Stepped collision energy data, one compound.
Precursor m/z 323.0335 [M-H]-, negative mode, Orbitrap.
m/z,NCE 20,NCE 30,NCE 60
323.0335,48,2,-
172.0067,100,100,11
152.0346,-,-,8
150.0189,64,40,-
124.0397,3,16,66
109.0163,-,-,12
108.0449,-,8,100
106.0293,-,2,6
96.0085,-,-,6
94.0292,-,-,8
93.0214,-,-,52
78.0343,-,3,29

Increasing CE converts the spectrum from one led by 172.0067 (C6H6NO3S-) to one led by 108.0449 (C6H6NO-).
formula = C13H12N2O6S
smiles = COc1cncc(S(=O)(=O)Nc2ccc(C(=O)O)cc2O)c1
